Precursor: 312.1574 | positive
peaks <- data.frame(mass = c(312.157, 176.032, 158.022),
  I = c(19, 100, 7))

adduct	[M+Na]+
formula	C17H23NO3
fragments	176.032 C7H7NNaO3+, 158.022 C7H5NNaO2+
groups	ester, pyridine
smiles	c1cc(C)[nH]c(=O)c1C(=O)OC1CC2CC(C1C)C2(C)C
instrument	Bruker timsTOF Pro 2
collision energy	20/40/60 eV combined
ccs	185.5
